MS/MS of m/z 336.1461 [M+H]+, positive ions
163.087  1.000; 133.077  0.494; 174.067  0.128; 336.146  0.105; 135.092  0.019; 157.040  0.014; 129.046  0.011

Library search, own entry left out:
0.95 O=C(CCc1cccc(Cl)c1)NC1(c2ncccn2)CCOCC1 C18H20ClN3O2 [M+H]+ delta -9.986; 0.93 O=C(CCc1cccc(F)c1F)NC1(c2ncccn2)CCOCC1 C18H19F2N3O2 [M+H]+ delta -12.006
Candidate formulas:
C13H20F3N5S (-1.0 ppm), C18H17N5O2 (+1.8 ppm), C14H26Cl2F3N (-1.8 ppm), C8H24ClFN7O2P (-4.0 ppm), C12H25ClF3N3S (-6.4 ppm); 50 CHNOPSFCl formulas within 10 ppm
Suggest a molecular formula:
C18H17N5O2
Peak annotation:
174.067 C9H8N3O+; 163.087 C9H11N2O+; 133.077 C8H9N2+
Fragment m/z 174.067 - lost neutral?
C9H10N2O
Give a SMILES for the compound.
O=C(NC1(c2ncccn2)CCOCC1)c1cnc2ccccc2n1
Instrument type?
Bruker timsTOF Pro 2
Which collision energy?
20 eV
Collision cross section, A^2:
179.5
